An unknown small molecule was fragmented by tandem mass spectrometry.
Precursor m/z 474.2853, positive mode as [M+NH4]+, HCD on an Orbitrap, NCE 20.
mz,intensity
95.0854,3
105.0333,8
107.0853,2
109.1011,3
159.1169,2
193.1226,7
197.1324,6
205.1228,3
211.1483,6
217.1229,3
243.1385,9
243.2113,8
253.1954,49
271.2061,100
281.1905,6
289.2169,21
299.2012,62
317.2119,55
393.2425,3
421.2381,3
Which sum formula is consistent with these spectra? C27H36O6. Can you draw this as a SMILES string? C=C1C(O)C(OC(=O)c2ccccc2)C2C(C)(C(=O)O)CCCC2(C)C1CCC(C)=CCO. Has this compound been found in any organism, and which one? Scoparia dulcis.
